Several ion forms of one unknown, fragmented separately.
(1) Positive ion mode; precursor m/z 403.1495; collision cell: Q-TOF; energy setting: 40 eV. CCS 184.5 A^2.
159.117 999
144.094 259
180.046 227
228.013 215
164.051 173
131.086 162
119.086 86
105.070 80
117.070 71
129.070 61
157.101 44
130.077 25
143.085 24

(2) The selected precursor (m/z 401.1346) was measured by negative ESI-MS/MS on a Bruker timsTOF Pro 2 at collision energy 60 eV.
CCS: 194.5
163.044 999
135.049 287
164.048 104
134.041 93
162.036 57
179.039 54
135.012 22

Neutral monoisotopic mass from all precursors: 402.1422 from 403.1495 as [M+H]+, 402.1419 from 401.1346 as [M-H]-.
Question: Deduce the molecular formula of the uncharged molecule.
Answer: C21H23FN2O3S
Question: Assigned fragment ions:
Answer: from the [M-H]- precursor, 162.036 C9H5FNO-; 134.041 C8H5FN-
Question: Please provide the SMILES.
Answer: Cc1cccc(C2CCCN2S(=O)(=O)c2cc3c(cc2F)NC(=O)CC3)c1C
Question: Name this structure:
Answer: 6-{[2-(2,3-dimethylphenyl)pyrrolidin-1-yl]sulfonyl}-7-fluoro-1,2,3,4-tetrahydroquinolin-2-one
